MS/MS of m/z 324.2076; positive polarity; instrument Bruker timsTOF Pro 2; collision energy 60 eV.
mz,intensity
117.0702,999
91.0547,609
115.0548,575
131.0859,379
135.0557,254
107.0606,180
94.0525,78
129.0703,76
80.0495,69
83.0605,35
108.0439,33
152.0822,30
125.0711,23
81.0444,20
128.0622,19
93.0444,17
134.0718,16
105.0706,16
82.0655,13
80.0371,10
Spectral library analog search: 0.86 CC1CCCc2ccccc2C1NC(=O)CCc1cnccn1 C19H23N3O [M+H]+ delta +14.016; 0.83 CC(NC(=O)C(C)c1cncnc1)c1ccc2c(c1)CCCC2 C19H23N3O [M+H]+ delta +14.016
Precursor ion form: [M+H]+
What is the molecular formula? C20H25N3O
Do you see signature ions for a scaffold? 91.0547 = benzyl/tropylium
Structure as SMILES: CC1(C)CCc2ccccc2C(NC(=O)CCc2cncnc2)C1
